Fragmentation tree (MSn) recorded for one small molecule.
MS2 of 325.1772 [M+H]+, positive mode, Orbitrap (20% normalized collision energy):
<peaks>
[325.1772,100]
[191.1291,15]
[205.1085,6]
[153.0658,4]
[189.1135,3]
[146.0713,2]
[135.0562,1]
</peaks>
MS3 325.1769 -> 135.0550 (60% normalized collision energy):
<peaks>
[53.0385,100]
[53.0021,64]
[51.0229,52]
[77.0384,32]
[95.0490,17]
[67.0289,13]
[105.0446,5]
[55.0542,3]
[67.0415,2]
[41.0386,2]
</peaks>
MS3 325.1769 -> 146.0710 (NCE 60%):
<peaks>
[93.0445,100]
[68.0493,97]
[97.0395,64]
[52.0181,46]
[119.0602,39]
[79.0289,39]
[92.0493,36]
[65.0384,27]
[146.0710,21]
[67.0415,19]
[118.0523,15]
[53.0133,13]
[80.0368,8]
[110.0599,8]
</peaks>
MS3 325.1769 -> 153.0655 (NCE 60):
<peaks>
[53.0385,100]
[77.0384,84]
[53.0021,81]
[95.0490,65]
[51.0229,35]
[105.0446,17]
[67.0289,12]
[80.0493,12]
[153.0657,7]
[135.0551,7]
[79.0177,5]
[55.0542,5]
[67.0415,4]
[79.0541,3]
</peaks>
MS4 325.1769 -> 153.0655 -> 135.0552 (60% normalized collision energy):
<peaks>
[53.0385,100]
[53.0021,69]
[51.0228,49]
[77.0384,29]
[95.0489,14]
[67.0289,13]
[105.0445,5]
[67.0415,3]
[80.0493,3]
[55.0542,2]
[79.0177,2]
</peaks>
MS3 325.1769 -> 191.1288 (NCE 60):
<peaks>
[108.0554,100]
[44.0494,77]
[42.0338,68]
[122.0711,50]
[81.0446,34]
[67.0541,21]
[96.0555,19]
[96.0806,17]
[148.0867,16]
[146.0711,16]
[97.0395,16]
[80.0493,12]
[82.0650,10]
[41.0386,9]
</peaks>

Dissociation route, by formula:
C17H21N6O+ -(C10H14N4)-> C7H7N2O+
C17H21N6O+ -(C9H13N3O)-> C8H8N3+
C17H21N6O+ -(C7H6N2O)-> C10H15N4+
{"formula": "C17H20N6O", "smiles": "c1ccnc(N2CC3CN(C(=O)c4cc(C5CC5)[nH]n4)CC3C2)n1"}
